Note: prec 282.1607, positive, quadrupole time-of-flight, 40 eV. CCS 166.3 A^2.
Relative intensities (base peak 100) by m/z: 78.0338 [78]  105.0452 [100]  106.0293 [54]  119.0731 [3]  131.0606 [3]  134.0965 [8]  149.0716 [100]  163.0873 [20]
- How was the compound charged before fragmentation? [M+H]+
- Calc. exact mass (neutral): 281.1528
- Precursor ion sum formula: C17H20N3O+
- Major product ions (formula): 163.0873 C9H11N2O+; 149.0716 C8H9N2O+; 134.0965 C9H12N+; 131.0606 C8H7N2+; 106.0293 C6H4NO+; 105.0452 C6H5N2+; 78.0338 C5H4N+
- Looking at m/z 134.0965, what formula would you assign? C9H12N+
- How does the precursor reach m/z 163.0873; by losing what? C8H9N
- Formula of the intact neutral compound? C17H19N3O
- Degrees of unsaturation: 10
- Groups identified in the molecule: amide; tertiary amine; benzene ring; pyridine; piperazine
- Structure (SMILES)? CN1CCN(C(=O)c2ccccn2)C(c2ccccc2)C1
